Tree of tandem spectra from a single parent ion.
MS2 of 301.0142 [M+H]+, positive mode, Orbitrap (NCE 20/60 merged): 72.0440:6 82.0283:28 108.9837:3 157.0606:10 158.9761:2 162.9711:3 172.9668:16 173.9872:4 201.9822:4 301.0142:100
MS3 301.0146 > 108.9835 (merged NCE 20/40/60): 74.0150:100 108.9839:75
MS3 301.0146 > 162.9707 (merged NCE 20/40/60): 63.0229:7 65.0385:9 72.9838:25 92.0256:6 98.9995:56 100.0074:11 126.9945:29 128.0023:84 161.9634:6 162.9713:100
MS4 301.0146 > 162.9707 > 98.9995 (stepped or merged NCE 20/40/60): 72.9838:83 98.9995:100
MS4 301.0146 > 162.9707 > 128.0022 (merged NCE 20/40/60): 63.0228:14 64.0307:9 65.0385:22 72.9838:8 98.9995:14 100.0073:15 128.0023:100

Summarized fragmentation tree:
C12H11Cl2N2O3+ -(C6H9ClN2O3)-> C6H2Cl+
C12H11Cl2N2O3+ -(C6H6N2O2)-> C6H5Cl2O+ -(CHClO)-> C5H4Cl+
C12H11Cl2N2O3+ -(C6H6N2O2)-> C6H5Cl2O+ -(Cl)-> C6H5ClO+
Question: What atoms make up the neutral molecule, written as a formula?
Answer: C12H10Cl2N2O3
Question: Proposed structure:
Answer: Cn1c(Oc2ccc(Cl)c(Cl)c2)cc(=O)n(C)c1=O
